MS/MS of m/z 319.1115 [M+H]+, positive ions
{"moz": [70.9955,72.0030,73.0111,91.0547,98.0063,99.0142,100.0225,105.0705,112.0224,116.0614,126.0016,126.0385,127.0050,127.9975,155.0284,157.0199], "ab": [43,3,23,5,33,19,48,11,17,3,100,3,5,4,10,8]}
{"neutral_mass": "318.1038", "formula": "C16H18N2O3S", "smiles": "Cc1ccc(CC(CNC(=O)c2scnc2C)C(=O)O)cc1", "instrument": "Bruker timsTOF Pro 2", "collision_energy": "60 eV", "ccs": "170.7"}
